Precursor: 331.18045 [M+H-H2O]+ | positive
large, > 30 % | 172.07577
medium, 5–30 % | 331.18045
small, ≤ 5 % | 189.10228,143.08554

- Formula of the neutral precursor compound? C22H24N2O2
- Proposed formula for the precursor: C22H23N2O+
- Determine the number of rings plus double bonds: 12
- Canonical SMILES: CCn1cc(C(=O)NCC2(C(O)c3ccccc3)CC2)c2ccccc21
- Which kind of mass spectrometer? Orbitrap ID-X
- Energy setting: 20% (normalized)
